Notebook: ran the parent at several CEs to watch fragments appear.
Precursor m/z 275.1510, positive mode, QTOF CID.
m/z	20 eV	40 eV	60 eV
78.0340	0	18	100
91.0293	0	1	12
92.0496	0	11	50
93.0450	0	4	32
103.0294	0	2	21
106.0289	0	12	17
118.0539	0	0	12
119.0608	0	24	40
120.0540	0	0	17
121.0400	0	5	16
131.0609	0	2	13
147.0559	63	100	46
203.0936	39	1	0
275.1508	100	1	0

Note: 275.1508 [C14H19N4O2+] is the top peak at low CE, replaced by 78.0340 [C5H4N+] once the energy is high.
- How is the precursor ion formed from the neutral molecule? [M+H]+
- Major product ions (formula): 203.0936 C10H11N4O+; 147.0559 C8H7N2O+; 131.0609 C8H7N2+; 120.0540 C6H6N3+; 119.0608 C7H7N2+; 118.0539 C7H6N2+; 103.0294 C6H3N2+; 93.0450 C5H5N2+
- Which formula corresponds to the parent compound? C14H18N4O2
- Annotated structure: C1C(CC)OCCN1c1ncccc1-c1nc(C)no1
- So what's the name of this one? 2-ethyl-4-[3-(3-methyl-1,2,4-oxadiazol-5-yl)pyridin-2-yl]morpholine
